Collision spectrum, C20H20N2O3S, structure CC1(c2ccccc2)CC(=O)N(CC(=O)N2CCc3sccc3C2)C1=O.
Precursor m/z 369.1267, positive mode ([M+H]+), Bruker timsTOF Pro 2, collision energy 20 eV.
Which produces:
{"m_z": [123.0269, 140.0531, 145.0654, 174.0919, 202.0866, 230.0818, 369.1273],
 "abundance": [29, 24, 2, 7, 38, 16, 100],
 "ion": ["C7H7S+", "C7H10NS+", "C10H9O+", "C11H12NO+", "C12H12NO2+", "C13H12NO3+", "C20H21N2O3S+"]}
